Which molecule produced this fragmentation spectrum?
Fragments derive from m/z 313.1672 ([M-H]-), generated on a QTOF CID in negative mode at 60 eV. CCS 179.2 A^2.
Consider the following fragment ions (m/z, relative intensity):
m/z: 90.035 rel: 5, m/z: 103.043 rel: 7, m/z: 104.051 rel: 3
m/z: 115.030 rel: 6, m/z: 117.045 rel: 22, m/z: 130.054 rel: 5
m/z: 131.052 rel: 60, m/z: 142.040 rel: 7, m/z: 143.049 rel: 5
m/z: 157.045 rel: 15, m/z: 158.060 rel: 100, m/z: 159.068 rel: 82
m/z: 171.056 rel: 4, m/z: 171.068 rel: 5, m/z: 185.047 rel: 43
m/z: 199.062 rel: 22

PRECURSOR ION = C17H21N4O2-
FORMULA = C17H22N4O2
GROUPS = amide, benzene ring
NAME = 2-(2-ethyloxan-4-yl)-N-[3-(4H-1,2,4-triazol-3-yl)phenyl]acetamide
SMILES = c1(-c2nnc[nH]2)cccc(NC(=O)CC2CCOC(CC)C2)c1
